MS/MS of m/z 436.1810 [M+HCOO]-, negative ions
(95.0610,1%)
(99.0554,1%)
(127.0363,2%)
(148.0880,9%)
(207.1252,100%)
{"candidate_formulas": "C11H25ClF3N9O (+1.4 ppm), C19H23F2N5O2 (+2.1 ppm), C17H28F2N3O3P (-2.1 ppm), C11H31Cl2N9S (+7.1 ppm), C13H28ClF2N5O4 (+7.7 ppm); 78 CHNOPSFCl formulas within 10 ppm", "formula": "C19H23F2N5O2", "fragments": "207.1252 C10H15N4O-; 148.0880 C8H10N3-", "groups": "amide; urea; benzene ring; pyrrolidine; pyrazole; aryl fluoride", "smiles": "CC(=O)NC1CN(C(=O)NCCc2cc(F)ccc2F)CC1c1ccnn1C", "instrument": "Bruker timsTOF Pro 2", "collision_energy": "40 eV", "ccs": "212.7"}
